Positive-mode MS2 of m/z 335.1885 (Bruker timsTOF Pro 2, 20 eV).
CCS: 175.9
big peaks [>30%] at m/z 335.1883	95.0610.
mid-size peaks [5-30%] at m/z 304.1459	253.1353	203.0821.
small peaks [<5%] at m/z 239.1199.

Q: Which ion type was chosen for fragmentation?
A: [M+H]+
Q: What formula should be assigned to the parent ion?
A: C17H24FN4O2+
Q: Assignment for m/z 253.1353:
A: C13H18FN2O2+
Q: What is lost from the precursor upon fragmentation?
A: CH5N (methylamine) to 304.1459
Q: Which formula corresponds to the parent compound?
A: C17H23FN4O2
Q: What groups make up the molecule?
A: amide, tertiary amine, pyrrolidine, furan, pyrazole
Q: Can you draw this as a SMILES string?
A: Cc1cc(C(=O)N(C)CC2CC(F)CN2Cc2cnn(C)c2)co1
